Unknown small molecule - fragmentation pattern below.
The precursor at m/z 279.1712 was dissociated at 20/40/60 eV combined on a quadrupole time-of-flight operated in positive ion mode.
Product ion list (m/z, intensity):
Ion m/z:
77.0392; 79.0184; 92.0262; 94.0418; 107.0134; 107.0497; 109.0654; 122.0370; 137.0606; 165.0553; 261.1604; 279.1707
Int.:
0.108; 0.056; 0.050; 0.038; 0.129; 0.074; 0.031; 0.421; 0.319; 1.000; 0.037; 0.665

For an [M+H]+ ion, the uncharged species has mass 279.1712 - 1.0073 = 278.1639 Da.
My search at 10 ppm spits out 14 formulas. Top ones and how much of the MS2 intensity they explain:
C15H22N2O3 +3.2 ppm, 98%
C13H24F2N2S +3.9 ppm, 44%
C9H23N6O2P +6.9 ppm, 26%
Second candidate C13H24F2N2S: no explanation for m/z 122.0370. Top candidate C15H22N2O3: C7H6O2+.
The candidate C15H22N2O3 wins on explained fragment intensity; error +3.2 ppm, RDBE 6.
Fragment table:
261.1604 C15H21N2O2+, loss of water (H2O)
165.0553 C9H9O3+, loss of C6H14N2
137.0606 C8H9O2+, loss of C7H14N2O
122.0370 C7H6O2+, loss of C8H17N2O
107.0497 C7H7O+, loss of C8H16N2O2
94.0418 C6H6O+, loss of C9H17N2O2
92.0262 C6H4O+, loss of C9H19N2O2
79.0184 C5H3O+, loss of C10H20N2O2
77.0392 C6H5+, loss of C9H18N2O3; phenyl
Structure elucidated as CNCC1CCN(C(=O)c2cc(OC)cc(OC)c2)C1; its formula is C15H22N2O3.
